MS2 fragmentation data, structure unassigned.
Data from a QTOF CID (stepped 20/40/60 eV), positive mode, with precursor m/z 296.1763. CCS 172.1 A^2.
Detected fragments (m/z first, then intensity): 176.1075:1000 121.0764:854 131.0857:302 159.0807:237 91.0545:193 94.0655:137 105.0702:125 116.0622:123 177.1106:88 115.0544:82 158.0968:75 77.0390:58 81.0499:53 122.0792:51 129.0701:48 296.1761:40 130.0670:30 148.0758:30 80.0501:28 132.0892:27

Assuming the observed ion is [M+H]+, M is 296.1763 - 1.0073 = 295.1690 Da.
My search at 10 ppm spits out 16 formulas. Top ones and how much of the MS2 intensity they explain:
C18H21N3O +1.9 ppm, 93%
C15H22FN3O2 -2.0 ppm, 95%
C15H25N3OS -9.5 ppm, 93%
Candidate C18H21N3O preferred (+1.9 ppm, RDBE 10); candidates such as C15H22FN3O2 achieve the same coverage only with more heteroatom kinds.
Main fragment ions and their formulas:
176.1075 C11H14NO+, loss of C7H8N2
159.0807 C11H11O+, loss of C7H11N3
131.0857 C10H11+, loss of C8H11N3O
121.0764 C7H9N2+, loss of C11H13NO
91.0545 C7H7+, loss of C11H15N3O; benzyl/tropylium
Observed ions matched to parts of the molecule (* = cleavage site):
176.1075 *NC(=O)c1cc(C)ccc1C1CC1
159.0807 *C(=O)c1cc(C)ccc1C1CC1
131.0857 *c1cc(C)ccc1C1CC1
121.0764 *C1CCCc2cn[nH]c21
Output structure C1CCc2cn[nH]c2C1NC(=O)c1cc(C)ccc1C1CC1, formula C18H21N3O.
